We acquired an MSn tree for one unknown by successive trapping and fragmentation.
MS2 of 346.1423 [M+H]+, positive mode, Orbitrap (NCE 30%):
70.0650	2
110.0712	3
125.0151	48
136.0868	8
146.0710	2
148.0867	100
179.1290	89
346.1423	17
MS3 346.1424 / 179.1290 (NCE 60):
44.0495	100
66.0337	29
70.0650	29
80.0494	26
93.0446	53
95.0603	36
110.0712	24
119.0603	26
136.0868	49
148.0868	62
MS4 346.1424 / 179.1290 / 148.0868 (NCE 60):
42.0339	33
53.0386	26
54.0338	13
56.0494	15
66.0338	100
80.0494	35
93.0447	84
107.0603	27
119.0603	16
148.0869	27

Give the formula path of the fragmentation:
C17H21ClN5O+, minus C8H6ClNO gives C9H15N4+, minus CH5N gives C8H10N3+
- What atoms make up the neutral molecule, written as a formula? C17H20ClN5O
- Identity: 1-[(4-chlorophenyl)methyl]-3-methyl-3-[1-(6-methylpyridazin-3-yl)azetidin-3-yl]urea
- Best-matching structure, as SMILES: Cc1ccc(N2CC(N(C)C(=O)NCc3ccc(Cl)cc3)C2)nn1
